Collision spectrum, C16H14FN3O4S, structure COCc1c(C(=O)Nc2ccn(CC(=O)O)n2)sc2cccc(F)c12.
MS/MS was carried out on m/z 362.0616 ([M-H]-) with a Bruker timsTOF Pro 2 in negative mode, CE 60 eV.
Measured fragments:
INTENSE (>30%): 145.011 [C9H5S-]; 164.009; 165.019 [C9H6FS-] | MODERATE (5-30%): 67.030 [C3H3N2-]; 82.998; 108.020 [C4H2N3O-]; 119.029; 119.033; 122.039; 133.044; 151.003; 157.012 [C10H5S-]; 166.028; 177.018 [C10H6FS-]; 195.029 [C10H8FOS-] | FAINT (<5%): 238.021
Ion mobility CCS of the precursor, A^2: 192.6
